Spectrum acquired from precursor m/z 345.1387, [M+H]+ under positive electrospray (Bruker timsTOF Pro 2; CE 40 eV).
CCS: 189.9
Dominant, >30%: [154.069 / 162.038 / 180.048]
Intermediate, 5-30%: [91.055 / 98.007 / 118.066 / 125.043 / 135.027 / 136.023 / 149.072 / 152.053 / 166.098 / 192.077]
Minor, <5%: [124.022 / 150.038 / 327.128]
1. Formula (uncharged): C17H20N4O2S
2. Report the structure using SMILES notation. CN(C)C(=O)c1ccnc(NC(=O)c2scnc2C2CCCC2)c1
